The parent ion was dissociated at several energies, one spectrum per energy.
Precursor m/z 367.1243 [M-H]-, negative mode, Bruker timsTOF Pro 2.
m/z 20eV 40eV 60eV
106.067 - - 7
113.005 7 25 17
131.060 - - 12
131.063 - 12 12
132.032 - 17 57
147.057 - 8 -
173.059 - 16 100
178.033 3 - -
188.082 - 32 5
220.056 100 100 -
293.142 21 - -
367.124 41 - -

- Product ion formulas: 220.056 C10H10N3OS-, 188.082 C10H10N3O-
- Chemical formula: C19H20N4O2S
- What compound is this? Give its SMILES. COc1ccc(-n2c(C)nnc2SCC(=O)Nc2ccc(C)cc2)cc1
